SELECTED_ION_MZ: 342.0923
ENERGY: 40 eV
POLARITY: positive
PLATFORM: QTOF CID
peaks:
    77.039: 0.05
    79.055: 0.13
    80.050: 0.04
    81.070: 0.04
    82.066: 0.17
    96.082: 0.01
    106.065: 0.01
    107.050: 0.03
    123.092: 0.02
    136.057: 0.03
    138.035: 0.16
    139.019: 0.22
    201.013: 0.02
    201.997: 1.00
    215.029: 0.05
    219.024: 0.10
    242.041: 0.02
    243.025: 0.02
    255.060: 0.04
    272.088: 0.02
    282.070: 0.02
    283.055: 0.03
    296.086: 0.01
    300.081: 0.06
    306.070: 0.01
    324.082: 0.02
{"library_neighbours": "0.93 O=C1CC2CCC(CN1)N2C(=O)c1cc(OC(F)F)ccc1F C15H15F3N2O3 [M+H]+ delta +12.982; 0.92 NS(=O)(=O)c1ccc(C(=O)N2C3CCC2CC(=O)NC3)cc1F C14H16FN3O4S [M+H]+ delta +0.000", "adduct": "[M+H]+", "neutral_mass": "341.0846", "formula": "C14H16FN3O4S", "smiles": "NS(=O)(=O)c1ccc(C(=O)N2C3CCC2CC(=O)NC3)c(F)c1"}
